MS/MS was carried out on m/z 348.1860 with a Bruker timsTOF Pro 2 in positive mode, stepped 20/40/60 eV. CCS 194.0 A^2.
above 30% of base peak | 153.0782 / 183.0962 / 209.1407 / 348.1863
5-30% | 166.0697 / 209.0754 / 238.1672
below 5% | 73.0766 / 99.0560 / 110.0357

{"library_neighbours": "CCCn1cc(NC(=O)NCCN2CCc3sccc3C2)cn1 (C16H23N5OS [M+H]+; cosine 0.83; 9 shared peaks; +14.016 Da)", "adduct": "[M+H]+", "neutral_mass": "347.1780", "formula": "C17H25N5OS", "fragments": "238.1672 C11H20N5O+, 209.1407 C10H17N4O+, 183.0962 C9H15N2S+, 166.0697 C9H12NS+, 153.0782 C6H9N4O+", "smiles": "CC(C)(C)n1cc(NC(=O)NCCN2CCc3sccc3C2)cn1", "name": "3-(1-tert-butyl-1H-pyrazol-4-yl)-1-(2-{4H,5H,6H,7H-thieno[3,2-c]pyridin-5-yl}ethyl)urea"}
